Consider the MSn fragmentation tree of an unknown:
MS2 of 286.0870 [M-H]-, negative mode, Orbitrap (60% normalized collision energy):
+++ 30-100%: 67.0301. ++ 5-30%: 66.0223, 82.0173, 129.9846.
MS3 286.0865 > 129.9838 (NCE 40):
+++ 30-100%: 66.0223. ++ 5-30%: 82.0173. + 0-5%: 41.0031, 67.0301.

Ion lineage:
C11H16N3O4S- -(C8H14NO2)-> C3H2N2O2S-
1. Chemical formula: C11H17N3O4S
2. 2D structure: O=S(=O)(NC1CCOC2(CCOC2)C1)c1cn[nH]c1
